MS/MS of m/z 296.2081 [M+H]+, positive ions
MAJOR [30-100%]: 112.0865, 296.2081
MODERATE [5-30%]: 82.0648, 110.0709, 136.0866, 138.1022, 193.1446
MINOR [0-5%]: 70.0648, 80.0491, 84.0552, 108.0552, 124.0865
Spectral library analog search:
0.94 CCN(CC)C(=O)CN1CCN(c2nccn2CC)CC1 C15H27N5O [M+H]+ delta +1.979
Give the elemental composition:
C14H25N5O2
What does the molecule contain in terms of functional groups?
amide, methoxy, tertiary amine, piperazine, imidazole
SMILES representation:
CCn1ccnc1N1CCN(CC(=O)NCCOC)CC1
Instrument:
Orbitrap ID-X
CE:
stepped or merged NCE 20/45/60
